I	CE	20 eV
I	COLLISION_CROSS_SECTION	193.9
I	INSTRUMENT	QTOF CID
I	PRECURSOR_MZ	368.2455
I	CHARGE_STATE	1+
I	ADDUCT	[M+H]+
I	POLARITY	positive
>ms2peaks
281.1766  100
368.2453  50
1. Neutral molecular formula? C21H29N5O
2. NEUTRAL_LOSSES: C4H9NO (morpholine) to 281.1766
3. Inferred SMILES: c1ccc(C(CNc2cc(N3CCCCC3)ncn2)N2CCOCC2)cc1
